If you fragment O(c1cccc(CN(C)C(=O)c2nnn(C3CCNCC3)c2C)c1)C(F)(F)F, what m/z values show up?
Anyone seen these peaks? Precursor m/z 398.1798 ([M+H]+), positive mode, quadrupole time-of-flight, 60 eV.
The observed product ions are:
strong (>30%): 82.065 [C5H8N+] 84.081 [C5H10N+] 108.082 136.076 [C8H10NO+] 175.037 [C8H6F3O+]
medium (5-30%): 70.066 [C4H8N+] 80.050 84.045 93.058 94.066 109.046 120.081 124.077 127.055 216.064 [C10H9F3NO+] 228.063
CCS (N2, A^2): 188.3
